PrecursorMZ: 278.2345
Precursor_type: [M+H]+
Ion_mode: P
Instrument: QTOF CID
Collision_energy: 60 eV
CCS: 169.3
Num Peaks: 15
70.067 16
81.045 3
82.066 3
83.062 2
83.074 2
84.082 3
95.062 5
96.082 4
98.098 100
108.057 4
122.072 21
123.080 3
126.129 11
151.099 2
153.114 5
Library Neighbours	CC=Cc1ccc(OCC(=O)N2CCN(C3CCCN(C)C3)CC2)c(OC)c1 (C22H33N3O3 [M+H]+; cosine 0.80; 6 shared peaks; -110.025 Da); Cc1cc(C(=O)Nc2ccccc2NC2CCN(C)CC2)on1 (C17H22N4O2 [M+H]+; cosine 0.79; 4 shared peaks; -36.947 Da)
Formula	C15H27N5
Fragments	122.072 C6H8N3+; 98.098 C6H12N+; 70.067 C4H8N+
Smiles	CN(C)c1nccc(N(C)CCC2CCCCN2C)n1
